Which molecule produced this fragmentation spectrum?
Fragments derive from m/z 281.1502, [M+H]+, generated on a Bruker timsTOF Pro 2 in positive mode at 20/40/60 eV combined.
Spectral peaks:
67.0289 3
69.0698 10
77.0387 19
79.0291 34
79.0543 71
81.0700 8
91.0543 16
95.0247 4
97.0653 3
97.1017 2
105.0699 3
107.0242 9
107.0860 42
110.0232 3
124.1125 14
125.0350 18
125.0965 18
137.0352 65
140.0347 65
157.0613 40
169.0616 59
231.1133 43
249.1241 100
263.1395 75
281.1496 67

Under [M+H]+, neutral M equals 281.1502 - 1.0073 = 280.1429 Da.
Mass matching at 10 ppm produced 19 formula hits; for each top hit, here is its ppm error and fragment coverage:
C14H20N2O4 +2.2 ppm, 94%
C12H22F2N2OS +3.0 ppm, 70%
C9H21ClN6O2 +5.3 ppm, 55%
C8H21N6O3P +5.9 ppm, 59%
Since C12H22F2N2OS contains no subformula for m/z 137.0352, and C14H20N2O4 yields C6H5N2O2+, the latter is preferred.
Top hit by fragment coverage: C14H20N2O4 [+2.2 ppm, RDBE 6]
Assign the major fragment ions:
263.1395 C14H19N2O3+, loss of water (H2O)
249.1241 C13H17N2O3+, loss of methanol (CH4O)
140.0347 C6H6NO3+, loss of C8H15NO
137.0352 C6H5N2O2+, loss of C8H16O2
79.0543 C6H7+, loss of C8H14N2O4
For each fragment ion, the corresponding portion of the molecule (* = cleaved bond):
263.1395 *C1CCN(C(=O)c2conc2COC)C12CCCC2
249.1241 *Cc1nocc1C(=O)N1CCC(O)C12CCCC2
140.0347 *C(=O)c1conc1COC
The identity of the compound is C1CCC2(C1)C(O)CCN2C(=O)c1conc1COC, formula C14H20N2O4.
